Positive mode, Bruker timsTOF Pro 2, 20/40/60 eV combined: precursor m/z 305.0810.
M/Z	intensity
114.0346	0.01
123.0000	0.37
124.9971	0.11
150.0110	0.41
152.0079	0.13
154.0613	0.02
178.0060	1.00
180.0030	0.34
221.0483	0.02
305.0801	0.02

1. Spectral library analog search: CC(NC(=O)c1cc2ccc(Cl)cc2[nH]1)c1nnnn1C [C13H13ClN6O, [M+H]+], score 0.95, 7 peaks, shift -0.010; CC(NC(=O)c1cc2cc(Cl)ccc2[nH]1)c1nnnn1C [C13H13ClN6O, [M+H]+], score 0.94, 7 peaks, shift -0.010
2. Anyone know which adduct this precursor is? [M+H]+
3. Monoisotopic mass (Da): 304.0727
4. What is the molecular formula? C14H13ClN4O2
5. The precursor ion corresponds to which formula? C14H14ClN4O2+
6. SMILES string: Cc1noc(C(C)NC(=O)c2[nH]c3ccccc3c2Cl)n1
7. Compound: 3-chloro-N-[1-(3-methyl-1,2,4-oxadiazol-5-yl)ethyl]-1H-indole-2-carboxamide
